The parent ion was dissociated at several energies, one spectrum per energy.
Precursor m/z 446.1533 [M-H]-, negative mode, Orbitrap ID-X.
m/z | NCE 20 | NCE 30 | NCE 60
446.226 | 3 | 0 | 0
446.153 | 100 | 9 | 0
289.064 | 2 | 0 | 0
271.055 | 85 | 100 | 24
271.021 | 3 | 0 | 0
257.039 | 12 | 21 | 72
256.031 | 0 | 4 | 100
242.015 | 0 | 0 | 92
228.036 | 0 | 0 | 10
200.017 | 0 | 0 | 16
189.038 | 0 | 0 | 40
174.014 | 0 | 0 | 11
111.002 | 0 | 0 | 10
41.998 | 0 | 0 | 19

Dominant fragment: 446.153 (C25H24N3O3S-) at low energy, 256.031 (C13H8N2O2S-) at high energy.
- Give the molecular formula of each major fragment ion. 271.055 C14H11N2O2S-; 257.039 C13H9N2O2S-; 256.031 C13H8N2O2S-; 242.015 C12H6N2O2S-; 41.998 CNO-
- What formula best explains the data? C25H25N3O3S
- What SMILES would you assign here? CCc1cccc(CC)c1NC(=O)Cn1cnc2scc(-c3ccc(OC)cc3)c2c1=O
